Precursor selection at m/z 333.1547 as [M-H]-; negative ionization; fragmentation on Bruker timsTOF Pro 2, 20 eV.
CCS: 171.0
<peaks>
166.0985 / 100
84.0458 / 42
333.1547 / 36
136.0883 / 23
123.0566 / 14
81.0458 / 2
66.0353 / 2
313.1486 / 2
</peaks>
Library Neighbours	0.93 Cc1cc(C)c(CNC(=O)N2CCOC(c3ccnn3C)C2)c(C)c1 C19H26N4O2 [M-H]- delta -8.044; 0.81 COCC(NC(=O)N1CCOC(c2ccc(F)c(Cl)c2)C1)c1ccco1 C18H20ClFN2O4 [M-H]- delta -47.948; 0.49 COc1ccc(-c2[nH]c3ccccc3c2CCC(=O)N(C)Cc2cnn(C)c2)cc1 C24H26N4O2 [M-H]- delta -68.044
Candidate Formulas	C14H21F3N4O2 (+0.9 ppm), C9H22ClF3N8 (+3.5 ppm), C13H25F3O6 (+4.9 ppm), C17H28F2S2 (+5.8 ppm); 38 CHNOPSFCl formulas within 10 ppm
Formula	C14H21F3N4O2
Precursor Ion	C14H20F3N4O2-
Smiles	CC(C)C(NC(=O)N1CCOC(c2ccnn2C)C1)C(F)(F)F
